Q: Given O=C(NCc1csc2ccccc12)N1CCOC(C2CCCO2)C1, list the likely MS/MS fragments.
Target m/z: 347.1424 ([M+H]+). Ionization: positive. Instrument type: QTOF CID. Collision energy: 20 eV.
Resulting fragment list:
No.,Peak m/z,norm. int. %,label
1,147.0271,100,C9H7S+
2,184.0974,51,C9H14NO3+
3,158.1185,30,C8H16NO2+
4,213.1237,23,C10H17N2O3+
5,347.1433,12,C18H23N2O3S+
6,97.0652,7,C6H9O+
7,149.0242,6,
8,114.0555,5,C5H8NO2+
Ion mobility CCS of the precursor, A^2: 176.4
